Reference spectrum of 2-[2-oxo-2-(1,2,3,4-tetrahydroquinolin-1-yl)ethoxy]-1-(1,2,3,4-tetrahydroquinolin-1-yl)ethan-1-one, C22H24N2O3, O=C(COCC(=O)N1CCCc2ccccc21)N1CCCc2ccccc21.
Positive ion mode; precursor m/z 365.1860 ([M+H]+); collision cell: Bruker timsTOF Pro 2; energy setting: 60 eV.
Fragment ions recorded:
>30%: 118.065
5-30%: 146.097; 146.060; 91.054
<5%: 131.073; 117.058
Collision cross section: 192.2
